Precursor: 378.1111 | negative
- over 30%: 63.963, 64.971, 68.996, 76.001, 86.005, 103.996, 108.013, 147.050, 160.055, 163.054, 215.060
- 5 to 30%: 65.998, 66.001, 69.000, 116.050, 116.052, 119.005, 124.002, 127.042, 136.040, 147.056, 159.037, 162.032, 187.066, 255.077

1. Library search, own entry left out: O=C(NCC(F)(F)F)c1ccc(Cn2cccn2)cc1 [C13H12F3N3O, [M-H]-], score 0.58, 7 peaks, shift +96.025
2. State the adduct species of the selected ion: [M-H]-
3. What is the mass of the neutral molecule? 379.1177
4. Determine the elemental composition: C15H20F3N3O3S
5. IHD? 6
6. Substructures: amide, sulfonamide, benzene ring, trifluoromethyl
7. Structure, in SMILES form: CN(C)S(=O)(=O)N(Cc1ccc(C(=O)NCC(F)(F)F)cc1)C1CC1
8. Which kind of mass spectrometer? Bruker timsTOF Pro 2
9. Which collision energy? 60 eV
10. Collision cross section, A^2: 188.7
